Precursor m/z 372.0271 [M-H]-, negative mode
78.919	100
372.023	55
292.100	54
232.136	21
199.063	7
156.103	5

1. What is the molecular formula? C15H20BrNO3S
2. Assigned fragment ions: 292.100 C15H18NO3S-; 156.103 C8H14NO2-; 78.919 Br-
3. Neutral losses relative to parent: BrH (hydrogen bromide) to 292.100
4. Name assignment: 3-{1-[2-(5-bromothiophen-2-yl)propanoyl]piperidin-3-yl}propanoic acid
5. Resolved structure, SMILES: CC(C(=O)N1CCCC(CCC(=O)O)C1)c1ccc(Br)s1
6. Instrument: Bruker timsTOF Pro 2
7. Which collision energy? 20 eV
8. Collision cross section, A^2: 187.9
